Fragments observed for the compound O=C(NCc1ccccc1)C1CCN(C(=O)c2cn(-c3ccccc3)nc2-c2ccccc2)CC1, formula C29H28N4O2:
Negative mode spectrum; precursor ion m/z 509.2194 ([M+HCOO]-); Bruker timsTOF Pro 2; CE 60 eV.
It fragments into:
peakList <- data.frame(mz = c(219.0921, 217.1352, 143.0626, 116.0512),
  intensity = c(100, 3, 5, 54),
  assignment = c("C15H11N2-", "C13H17N2O-", "C9H7N2-", "C8H6N-"))
CCS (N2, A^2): 232.0
